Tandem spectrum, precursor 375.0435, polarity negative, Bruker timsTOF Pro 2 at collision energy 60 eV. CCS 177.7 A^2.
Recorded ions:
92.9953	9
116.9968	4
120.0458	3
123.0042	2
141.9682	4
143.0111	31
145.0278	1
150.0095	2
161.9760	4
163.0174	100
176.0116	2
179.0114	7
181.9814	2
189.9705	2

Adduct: [M-H]-
Formula: C15H12F4N2O3S
Groups: amide; sulfonamide; benzene ring; trifluoromethyl; aryl fluoride
Smiles: C(NS(=O)(=O)c1ccc(F)c(C(F)(F)F)c1)c1ccc(C(N)=O)cc1
